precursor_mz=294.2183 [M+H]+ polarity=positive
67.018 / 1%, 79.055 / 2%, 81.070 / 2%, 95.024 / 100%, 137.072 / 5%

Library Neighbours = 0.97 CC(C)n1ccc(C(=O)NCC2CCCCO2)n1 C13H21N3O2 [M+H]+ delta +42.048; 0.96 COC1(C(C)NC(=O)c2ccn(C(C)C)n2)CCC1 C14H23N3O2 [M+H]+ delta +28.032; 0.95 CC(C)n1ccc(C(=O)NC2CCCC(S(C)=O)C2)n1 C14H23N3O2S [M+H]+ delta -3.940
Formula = C16H27N3O2
Rdbe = 5
Smiles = CC(C)n1ccc(C(=O)NCC(CO)C2CCCCC2)n1
Name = N-(2-cyclohexyl-3-hydroxypropyl)-1-(propan-2-yl)-1H-pyrazole-3-carboxamide
Instrument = Bruker timsTOF Pro 2
Collision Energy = 60 eV
Ccs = 176.3
